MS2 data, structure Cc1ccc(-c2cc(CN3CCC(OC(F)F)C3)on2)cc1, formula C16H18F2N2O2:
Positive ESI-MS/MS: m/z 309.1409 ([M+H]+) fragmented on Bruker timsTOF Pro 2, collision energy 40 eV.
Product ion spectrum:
82.0654 | 0.13 = C5H8N+
91.0544 | 0.07 = C7H7+
102.0716 | 1.00 = C5H9FN+
112.0219 | 0.06
144.0806 | 0.10 = C10H10N+
150.0729 | 0.86 = C6H10F2NO+
155.0278 | 0.09
172.0759 | 0.08 = C11H10NO+
